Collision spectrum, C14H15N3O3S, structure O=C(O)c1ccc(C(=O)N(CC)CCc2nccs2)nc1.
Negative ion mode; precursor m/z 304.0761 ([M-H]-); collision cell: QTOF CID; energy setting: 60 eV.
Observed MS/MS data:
Strong (>30%) at m/z 121.0411 [C6H5N2O-]; 149.0724 [C8H9N2O-].
Medium (5-30%) at m/z 76.0189 [C5H2N-]; 78.0360 [C5H4N-]; 95.0249; 96.9985; 98.0073 [C4H4NS-]; 108.0327; 109.0384; 134.0488 [C7H6N2O-]; 148.0643 [C8H8N2O-].
Weak (<5%) at m/z 94.0329.
